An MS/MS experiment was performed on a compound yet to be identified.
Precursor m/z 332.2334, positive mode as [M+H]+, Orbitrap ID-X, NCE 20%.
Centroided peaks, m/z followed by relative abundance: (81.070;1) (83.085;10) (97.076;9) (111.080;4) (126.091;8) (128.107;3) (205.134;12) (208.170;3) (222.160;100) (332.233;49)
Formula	C19H29N3O2
Smiles	C1CC(c2nc(CC3CC3)no2)CCC1NC(=O)CC1CCCC1
